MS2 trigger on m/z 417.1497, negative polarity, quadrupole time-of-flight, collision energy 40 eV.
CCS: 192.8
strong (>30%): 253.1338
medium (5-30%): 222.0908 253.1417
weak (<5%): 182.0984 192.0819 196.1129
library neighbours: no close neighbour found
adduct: [M+HCOO]-
formula: C20H24N2O3S
fragments: 253.1338 C16H17N2O-; 222.0908 C15H12NO-; 196.1129 C14H14N-
smiles: CN(C(=O)CNc1ccccc1Cc1ccccc1)C1CCS(=O)(=O)C1
